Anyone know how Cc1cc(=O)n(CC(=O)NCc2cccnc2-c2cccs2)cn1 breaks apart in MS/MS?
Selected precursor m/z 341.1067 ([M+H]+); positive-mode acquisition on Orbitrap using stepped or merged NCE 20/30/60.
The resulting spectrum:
55.0178|38 (C3H3O+)
95.0602|2 (C5H7N2+)
111.0551|7 (C5H7N2O+)
123.0551|19 (C6H7N2O+)
130.0651|18
141.0658|12
147.0262|6
151.0500|100 (C7H7N2O2+)
173.0295|17 (C10H7NS+)
174.0372|55 (C10H8NS+)
191.0637|35 (C10H11N2S+)
341.1062|44 (C17H17N4O2S+)
